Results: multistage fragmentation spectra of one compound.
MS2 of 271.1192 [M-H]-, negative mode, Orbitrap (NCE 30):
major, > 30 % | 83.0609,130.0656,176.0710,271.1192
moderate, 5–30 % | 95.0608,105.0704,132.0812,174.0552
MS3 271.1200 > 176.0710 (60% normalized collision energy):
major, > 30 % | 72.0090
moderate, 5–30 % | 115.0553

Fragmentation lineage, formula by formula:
C14H15N4O2- -(C4H5N3)-> C10H10NO2-
{"formula": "C14H16N4O2", "name": "2-[(1-methyl-1H-1,2,3-triazol-4-yl)methyl]-1,2,3,4-tetrahydroisoquinoline-3-carboxylic acid", "smiles": "Cn1cc(CN2Cc3ccccc3CC2C(=O)O)nn1"}
